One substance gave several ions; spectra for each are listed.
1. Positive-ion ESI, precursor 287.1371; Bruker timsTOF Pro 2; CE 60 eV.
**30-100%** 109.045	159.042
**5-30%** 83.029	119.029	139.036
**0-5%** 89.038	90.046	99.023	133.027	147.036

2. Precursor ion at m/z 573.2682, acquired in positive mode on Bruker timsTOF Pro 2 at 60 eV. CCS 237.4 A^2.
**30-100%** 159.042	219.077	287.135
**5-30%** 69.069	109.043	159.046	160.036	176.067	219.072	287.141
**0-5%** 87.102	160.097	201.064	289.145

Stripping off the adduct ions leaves 286.1298 from 287.1371 as [M+H]+, 286.1305 from 573.2682 as [2M+H]+.
Which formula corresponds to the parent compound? C14H17F3N2O. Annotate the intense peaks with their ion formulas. from the [2M+H]+ precursor, 219.072 C12H9F2N2+, 176.067 C8H9F3N+, 159.042 C8H6F3+, 109.043 C7H6F+, 69.069 C5H9+. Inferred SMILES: O=C(NCc1ccc(C(F)(F)F)cc1)NC1CCCC1. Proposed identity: 3-cyclopentyl-1-{[4-(trifluoromethyl)phenyl]methyl}urea.
